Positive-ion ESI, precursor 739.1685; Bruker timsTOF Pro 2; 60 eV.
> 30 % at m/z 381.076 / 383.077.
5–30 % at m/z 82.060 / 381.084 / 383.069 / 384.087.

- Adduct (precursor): [2M+Na]+
- From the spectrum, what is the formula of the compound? C19H16ClFN2O2
- What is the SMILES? Cc1ccc(-c2nc(CCNC(=O)c3cccc(Cl)c3F)co2)cc1
